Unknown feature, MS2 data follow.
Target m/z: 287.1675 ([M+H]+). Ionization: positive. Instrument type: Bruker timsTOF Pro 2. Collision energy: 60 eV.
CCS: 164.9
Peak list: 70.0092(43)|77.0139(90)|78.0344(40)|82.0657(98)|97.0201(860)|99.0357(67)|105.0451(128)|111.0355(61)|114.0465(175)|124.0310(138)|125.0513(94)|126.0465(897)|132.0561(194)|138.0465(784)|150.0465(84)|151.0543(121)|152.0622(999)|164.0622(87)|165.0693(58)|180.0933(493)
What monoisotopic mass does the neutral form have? 286.1594. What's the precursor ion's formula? C16H20FN4+. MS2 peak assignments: 152.0622 C7H7FN3+, 126.0465 C5H5FN3+, 97.0201 C4H2FN2+. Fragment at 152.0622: C7H7FN3+. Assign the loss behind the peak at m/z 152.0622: C9H13N. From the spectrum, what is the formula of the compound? C16H19FN4. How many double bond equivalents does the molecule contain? 9. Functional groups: aniline nitrogen, benzene ring, pyrrolidine, pyrimidine, aryl fluoride. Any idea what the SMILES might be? CN(CC1CCCN1c1cc(F)ncn1)c1ccccc1.
